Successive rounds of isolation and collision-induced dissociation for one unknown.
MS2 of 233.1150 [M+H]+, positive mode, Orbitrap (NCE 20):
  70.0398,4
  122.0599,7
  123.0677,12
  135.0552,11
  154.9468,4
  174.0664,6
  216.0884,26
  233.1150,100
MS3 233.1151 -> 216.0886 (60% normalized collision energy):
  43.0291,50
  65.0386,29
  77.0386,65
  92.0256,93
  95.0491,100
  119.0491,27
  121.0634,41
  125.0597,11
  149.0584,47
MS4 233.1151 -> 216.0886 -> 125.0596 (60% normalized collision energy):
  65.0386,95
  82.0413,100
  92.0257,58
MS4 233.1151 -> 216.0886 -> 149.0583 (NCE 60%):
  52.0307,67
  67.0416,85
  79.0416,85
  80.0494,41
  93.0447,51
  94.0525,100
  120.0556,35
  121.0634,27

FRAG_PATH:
C10H13N6O+ -(H3N)-> C10H10N5O+
- What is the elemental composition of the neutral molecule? C10H12N6O
- Molecular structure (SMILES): COc1ccc(N=Nc2c(N)n[nH]c2N)cc1
